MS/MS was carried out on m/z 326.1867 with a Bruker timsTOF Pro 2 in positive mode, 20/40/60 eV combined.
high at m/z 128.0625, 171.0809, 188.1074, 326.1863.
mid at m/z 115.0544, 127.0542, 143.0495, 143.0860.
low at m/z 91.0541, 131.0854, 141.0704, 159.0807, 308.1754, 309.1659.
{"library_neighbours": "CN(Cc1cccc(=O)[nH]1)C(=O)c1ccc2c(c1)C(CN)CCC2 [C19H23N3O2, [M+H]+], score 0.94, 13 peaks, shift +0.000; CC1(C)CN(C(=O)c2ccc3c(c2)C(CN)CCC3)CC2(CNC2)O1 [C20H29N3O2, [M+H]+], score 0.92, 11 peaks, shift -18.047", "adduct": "[M+H-H2O]+", "neutral_mass": "343.1896", "formula": "C19H25N3O3", "precursor_ion": "C19H24N3O2+", "smiles": "C=C(CC)CN(CC(=O)NC)C(=O)c1ccc2c(c1)CCC(=O)N2C", "name": "N-methyl-2-[1-(1-methyl-2-oxo-1,2,3,4-tetrahydroquinolin-6-yl)-N-(2-methylidenebutyl)formamido]acetamide"}
